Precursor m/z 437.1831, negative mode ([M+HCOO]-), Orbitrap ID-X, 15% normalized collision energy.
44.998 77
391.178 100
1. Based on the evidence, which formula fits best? C22H24N4O3
2. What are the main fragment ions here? 391.178 C22H23N4O3-
3. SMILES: CN(Cc1ccc(C(=O)NC2CC2)cc1)C(=O)c1cccc(N2CCNC2=O)c1
